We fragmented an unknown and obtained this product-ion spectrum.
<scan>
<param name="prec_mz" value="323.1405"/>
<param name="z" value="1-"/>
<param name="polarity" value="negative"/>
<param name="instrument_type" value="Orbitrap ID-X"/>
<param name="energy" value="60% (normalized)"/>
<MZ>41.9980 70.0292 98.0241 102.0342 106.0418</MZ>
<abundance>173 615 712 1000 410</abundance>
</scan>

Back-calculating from [M-H]-, 323.1405 + 1.0073 yields a neutral mass of 324.1478 Da.
Considering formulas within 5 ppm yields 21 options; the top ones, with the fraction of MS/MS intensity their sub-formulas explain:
C12H20N8OS -0.9 ppm, 100%
C19H20N2O3 +1.2 ppm, 100%
C16H21FN2O4 -2.3 ppm, 100%
Candidate C19H20N2O3 preferred (+1.2 ppm, RDBE 11); candidates such as C12H20N8OS achieve the same coverage only with more heteroatom kinds.
Observed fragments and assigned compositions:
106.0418 C7H6O-, loss of C12H13N2O2
102.0342 C7H4N-, loss of C12H15NO3
98.0241 C4H4NO2-, loss of C15H15NO
70.0292 C3H4NO-, loss of C16H15NO2
41.9980 CNO-, loss of C18H19NO2; cyanate
Product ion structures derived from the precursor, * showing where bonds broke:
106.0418 *c1ccc(OC)cc1
102.0342 *c1cccc(C#N)c1
98.0241 *C(=O)NCC(*)(C)O
70.0292 *NCC(*)(C)O
Best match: COc1ccc(CC(C)(O)CNC(=O)c2cccc(C#N)c2)cc1 [C19H20N2O3]
FYI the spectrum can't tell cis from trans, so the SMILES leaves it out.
